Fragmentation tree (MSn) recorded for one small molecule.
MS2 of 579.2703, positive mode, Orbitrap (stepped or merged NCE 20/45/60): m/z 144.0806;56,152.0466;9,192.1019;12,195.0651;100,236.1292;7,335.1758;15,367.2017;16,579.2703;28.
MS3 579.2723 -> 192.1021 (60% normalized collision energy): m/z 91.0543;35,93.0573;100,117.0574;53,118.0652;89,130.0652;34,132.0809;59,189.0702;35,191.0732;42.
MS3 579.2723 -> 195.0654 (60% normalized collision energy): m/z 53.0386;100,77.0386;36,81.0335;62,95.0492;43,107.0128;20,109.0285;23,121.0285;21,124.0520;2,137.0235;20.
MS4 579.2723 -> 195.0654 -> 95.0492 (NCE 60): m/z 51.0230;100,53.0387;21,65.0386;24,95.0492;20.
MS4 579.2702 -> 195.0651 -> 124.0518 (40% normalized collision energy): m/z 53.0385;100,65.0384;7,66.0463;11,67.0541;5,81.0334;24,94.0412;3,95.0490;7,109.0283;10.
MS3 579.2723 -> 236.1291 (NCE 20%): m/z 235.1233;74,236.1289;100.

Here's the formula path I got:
C32H39N2O8+ -(C21H25NO6)-> C11H14NO2+
C32H39N2O8+ -(C22H28N2O4)-> C10H11O4+ -(C4H4O3)-> C6H7O+
C32H39N2O8+ -(C22H28N2O4)-> C10H11O4+ -(C3H3O2)-> C7H8O2+
C32H39N2O8+ -(C19H21NO5)-> C13H18NO3+
ADDUCT	[M+H]+
FORMULA	C32H38N2O8
NP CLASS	Alkaloids > Tryptophan alkaloids
SMILES	c1c(C(=O)OC2CC3CN4CCc5c([nH]c6ccccc56)C4CC3C(C(=O)OC)C2OC)cc(OC)c(OC)c1OC
NAME	Deserpidine
